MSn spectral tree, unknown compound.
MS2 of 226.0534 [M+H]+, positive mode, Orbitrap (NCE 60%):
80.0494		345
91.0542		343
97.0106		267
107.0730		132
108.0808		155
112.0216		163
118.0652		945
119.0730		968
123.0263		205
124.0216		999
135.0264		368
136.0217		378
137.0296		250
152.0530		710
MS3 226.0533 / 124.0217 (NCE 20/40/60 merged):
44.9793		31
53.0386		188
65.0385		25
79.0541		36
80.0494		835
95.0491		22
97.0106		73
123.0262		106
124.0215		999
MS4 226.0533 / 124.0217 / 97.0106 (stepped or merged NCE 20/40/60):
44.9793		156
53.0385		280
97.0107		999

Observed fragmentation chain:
C10H12NO3S+, minus C4H6O3 gives C6H6NS+, minus CHN gives C5H5S+
- What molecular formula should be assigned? C10H11NO3S
- Translate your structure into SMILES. C(C(=O)O)N1C(=O)CCCc2sccc21
- Best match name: 2-{5-oxo-4H,5H,6H,7H,8H-thieno[3,2-b]azepin-4-yl}acetic acid
